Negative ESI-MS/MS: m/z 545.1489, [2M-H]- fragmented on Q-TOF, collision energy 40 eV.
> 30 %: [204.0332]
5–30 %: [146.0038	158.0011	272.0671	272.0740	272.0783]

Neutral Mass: 273.0783
Formula: C10H15N3O4S
Fragments: 204.0332 C7H10NO4S-, 158.0011 C4H4N3O2S-, 146.0038 C3H4N3O2S-
Smiles: O=C(O)C1(CNS(=O)(=O)c2c[nH]cn2)CCCC1
Name: 1-[(1H-imidazole-4-sulfonamido)methyl]cyclopentane-1-carboxylic acid
